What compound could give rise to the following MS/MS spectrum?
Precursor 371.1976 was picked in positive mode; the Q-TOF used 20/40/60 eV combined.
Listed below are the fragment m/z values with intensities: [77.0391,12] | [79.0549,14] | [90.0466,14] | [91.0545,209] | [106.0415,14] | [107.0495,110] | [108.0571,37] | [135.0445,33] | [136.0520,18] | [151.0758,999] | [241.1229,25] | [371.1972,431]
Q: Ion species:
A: [M+H]+
Q: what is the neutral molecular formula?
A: C21H26N2O4
Q: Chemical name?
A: 1-benzyl-N-[(3,4-dimethoxyphenyl)methyl]-3-hydroxypyrrolidine-3-carboxamide
Q: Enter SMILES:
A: COc1ccc(CNC(=O)C2(O)CCN(Cc3ccccc3)C2)cc1OC
